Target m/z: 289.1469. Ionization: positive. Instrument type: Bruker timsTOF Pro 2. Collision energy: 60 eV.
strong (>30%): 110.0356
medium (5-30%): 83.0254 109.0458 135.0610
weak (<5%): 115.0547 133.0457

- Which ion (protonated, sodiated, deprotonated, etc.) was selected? [M+H]+
- Write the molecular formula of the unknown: C15H17FN4O
- Write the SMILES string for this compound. Cn1cnc(C(=O)N2CCC(c3ccccc3F)CC2)n1
- Proposed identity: 4-(2-fluorophenyl)-1-(1-methyl-1H-1,2,4-triazole-3-carbonyl)piperidine
